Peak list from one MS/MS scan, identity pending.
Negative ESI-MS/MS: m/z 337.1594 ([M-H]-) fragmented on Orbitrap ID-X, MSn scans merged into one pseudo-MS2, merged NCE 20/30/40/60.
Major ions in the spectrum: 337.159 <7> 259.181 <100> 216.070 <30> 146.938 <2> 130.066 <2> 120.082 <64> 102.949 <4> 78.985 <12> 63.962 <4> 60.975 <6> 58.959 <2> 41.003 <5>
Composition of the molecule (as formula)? C17H26N2O3S. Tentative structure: Cc1ccc(C)c(NC(=O)CN(C2CCCCC2)S(C)(=O)=O)c1.
